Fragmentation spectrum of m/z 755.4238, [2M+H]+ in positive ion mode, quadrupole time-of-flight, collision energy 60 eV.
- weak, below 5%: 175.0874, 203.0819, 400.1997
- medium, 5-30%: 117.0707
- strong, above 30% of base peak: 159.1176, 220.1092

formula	C23H27N3O2
smiles	CC1(C)CCc2ccccc2C1NC(=O)c1cccc(C(=O)N2CCCC2)n1
